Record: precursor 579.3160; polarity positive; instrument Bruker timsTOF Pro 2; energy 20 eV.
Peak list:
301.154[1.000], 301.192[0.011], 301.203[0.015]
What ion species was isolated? [2M+Na]+
Assigned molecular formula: C15H22N2O3
Rings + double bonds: 6
